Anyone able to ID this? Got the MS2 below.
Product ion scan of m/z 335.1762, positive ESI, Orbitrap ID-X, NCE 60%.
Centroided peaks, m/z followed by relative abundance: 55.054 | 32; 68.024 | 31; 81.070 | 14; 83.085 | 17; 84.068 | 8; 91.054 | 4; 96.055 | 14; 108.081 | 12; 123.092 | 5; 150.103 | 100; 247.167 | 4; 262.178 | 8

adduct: [M+H]+
formula: C14H22N8S
smiles: CSc1ncn(-c2nc(N(C)C)nc(N3CCCCCC3)n2)n1
name: 4-(AZEPAN-1-YL)-N,N-DIMETHYL-6-[3-(METHYLSULFANYL)-1H-1,2,4-TRIAZOL-1-YL]-1,3,5-TRIAZIN-2-AMINE
